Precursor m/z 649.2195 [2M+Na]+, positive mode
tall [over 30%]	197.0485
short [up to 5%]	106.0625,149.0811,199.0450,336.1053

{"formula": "C15H20FNO3S", "precursor_ion": "C30H40F2N2NaO6S2+", "smiles": "COc1ccc(F)cc1CS(=O)CC(=O)NC1CCCC1", "instrument": "Bruker timsTOF Pro 2", "collision_energy": "60 eV", "ccs": "252.2"}
